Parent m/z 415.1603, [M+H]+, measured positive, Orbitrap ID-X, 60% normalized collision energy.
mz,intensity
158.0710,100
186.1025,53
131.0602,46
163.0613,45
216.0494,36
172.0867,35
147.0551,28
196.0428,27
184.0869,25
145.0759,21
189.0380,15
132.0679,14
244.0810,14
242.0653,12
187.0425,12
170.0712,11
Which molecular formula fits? C19H17F3N8. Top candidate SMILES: FC(F)(F)c1nnc2ccc(N3CCCN(c4cnc5ccccc5n4)CC3)nn12.
